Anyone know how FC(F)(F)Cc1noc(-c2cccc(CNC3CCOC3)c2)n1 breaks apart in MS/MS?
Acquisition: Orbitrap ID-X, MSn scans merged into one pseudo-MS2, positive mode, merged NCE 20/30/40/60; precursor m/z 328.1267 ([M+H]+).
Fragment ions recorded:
* 328.127 = 28 C15H17F3N3O2+
* 241.058 = 100 C11H8F3N2O+
* 118.041 = 47
* 95.049 = 10
* 90.046 = 82
* 89.039 = 28 C7H5+
* 77.038 = 5 C6H5+
* 63.023 = 14
